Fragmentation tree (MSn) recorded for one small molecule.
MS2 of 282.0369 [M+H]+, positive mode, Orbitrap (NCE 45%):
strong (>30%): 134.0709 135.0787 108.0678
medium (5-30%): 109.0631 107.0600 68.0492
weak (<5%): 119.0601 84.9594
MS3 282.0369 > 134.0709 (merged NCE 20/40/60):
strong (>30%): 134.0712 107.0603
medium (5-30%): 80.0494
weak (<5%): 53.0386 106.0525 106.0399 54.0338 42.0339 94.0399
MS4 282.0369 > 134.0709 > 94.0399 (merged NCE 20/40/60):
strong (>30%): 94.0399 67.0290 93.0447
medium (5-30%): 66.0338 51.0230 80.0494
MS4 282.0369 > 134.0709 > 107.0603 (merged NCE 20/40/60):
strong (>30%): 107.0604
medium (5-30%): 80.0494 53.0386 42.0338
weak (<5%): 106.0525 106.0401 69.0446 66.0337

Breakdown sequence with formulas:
C11H12N3O2S2+ -(C4H4O2S2)-> C7H8N3+ -(C3H4)-> C4H4N3+
C11H12N3O2S2+ -(C4H4O2S2)-> C7H8N3+ -(CHN)-> C6H7N2+
{"formula": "C11H11N3O2S2", "smiles": "O=S(=O)(Nc1cnc(C2CC2)nc1)c1ccsc1"}
